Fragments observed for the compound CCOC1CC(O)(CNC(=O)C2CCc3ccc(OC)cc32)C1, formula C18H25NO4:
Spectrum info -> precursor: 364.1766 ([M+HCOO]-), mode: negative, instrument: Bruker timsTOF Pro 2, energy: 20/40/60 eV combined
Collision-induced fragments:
272.130	999	C16H18NO3-
98.062	82	C5H8NO-
318.171	67	C18H24NO4-
124.039	31	C6H6NO2-
Ion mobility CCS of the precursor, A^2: 187.8
